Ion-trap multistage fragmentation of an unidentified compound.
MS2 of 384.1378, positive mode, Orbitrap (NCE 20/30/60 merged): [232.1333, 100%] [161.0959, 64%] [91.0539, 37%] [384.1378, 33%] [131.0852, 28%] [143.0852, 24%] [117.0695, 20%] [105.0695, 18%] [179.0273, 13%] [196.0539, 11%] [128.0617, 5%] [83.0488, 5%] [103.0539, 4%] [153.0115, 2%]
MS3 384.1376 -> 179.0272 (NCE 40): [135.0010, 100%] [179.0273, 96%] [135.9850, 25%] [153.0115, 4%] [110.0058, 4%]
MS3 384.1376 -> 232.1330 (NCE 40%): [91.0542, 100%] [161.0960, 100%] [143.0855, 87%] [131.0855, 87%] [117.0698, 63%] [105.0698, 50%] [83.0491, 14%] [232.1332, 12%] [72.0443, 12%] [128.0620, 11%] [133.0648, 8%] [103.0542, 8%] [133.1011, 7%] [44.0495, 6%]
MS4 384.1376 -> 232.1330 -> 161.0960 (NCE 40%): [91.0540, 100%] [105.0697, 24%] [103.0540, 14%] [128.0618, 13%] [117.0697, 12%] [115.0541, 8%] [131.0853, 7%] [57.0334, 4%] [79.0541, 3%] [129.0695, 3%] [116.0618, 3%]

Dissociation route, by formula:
C20H22N3O3S+ -(C12H15NO2)-> C8H7N2OS+
C20H22N3O3S+ -(C6H4N2OS)-> C14H18NO2+ -(C3H5NO)-> C11H13O+
1. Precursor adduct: [M+H]+
2. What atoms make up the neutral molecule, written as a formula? C20H21N3O3S
3. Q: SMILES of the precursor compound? O=C(NCCn1cnc2ccsc2c1=O)C1(c2ccccc2)CCOCC1
